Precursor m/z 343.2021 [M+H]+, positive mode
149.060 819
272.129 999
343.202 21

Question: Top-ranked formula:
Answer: C20H26N2O3
Question: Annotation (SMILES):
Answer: COCc1ccc(C(=O)NCC(c2ccc(C)o2)N2CCCC2)cc1
Question: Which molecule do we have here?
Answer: 4-(methoxymethyl)-N-[2-(5-methylfuran-2-yl)-2-(pyrrolidin-1-yl)ethyl]benzamide
Question: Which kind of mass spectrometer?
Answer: Bruker timsTOF Pro 2
Question: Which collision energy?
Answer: 20 eV
Question: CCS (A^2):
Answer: 189.1
